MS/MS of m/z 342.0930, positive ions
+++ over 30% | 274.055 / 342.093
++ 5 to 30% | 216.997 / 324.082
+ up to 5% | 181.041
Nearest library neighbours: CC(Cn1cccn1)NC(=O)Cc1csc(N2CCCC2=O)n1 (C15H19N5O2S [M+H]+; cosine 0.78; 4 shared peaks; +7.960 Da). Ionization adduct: [M+H]+. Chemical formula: C14H16FN3O4S. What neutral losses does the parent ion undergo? H2O (water) to 324.082. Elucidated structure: Cc1cc(C(=O)O)c(F)c(S(=O)(=O)N(C)CCn2cccn2)c1. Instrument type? Bruker timsTOF Pro 2. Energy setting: 20 eV. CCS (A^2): 174.8.
